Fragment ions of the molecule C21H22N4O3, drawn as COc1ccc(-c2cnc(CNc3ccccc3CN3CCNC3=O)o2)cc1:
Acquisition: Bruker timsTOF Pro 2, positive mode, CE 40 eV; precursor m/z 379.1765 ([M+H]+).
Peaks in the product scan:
99.0558 57 C4H7N2O+
118.0655 91 C8H8N+
133.0653 999
135.0445 31
157.0765 42 C10H9N2+
176.0710 72 C10H10NO2+
188.0711 393 C11H10NO2+
293.1283 59 C18H17N2O2+
CCS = 194.1
